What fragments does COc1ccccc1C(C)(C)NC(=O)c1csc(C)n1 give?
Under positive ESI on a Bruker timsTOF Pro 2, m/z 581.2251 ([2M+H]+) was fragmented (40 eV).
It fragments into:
strong (>30%): 149.097
medium (5-30%): 143.029 143.025
